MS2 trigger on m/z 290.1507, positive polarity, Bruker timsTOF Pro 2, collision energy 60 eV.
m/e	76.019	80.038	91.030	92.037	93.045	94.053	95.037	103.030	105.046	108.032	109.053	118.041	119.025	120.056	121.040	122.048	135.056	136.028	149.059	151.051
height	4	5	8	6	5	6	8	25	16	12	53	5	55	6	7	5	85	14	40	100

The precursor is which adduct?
[M+H]+
Calculate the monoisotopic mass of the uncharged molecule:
289.1426
Based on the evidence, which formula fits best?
C15H19N3O3
To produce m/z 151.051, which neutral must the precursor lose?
C8H13NO
Enter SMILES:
COc1cc(-c2noc(CC3(O)CCCCC3)n2)ccn1
